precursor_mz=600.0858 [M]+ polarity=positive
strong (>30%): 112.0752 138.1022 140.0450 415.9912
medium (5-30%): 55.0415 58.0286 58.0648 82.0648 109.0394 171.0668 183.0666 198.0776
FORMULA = C24H24BrClN9O3+
FRAGMENTS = 415.9912 C17H12BrClN5O+; 140.0450 C5H6N3O2+; 112.0752 C6H10NO+
GROUPS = amide, quaternary ammonium, aniline nitrogen, nitro, benzene ring, pyridine, imidazole
NAME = Tarloxotinib
SMILES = Cn1cnc([N+](=O)[O-])c1C[N+](C)(C)CC=CC(=O)Nc1cc2c(Nc3ccc(Cl)c(Br)c3)ncnc2cn1
INSTRUMENT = Orbitrap ID-X
COLLISION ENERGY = NCE 20/30/60 merged
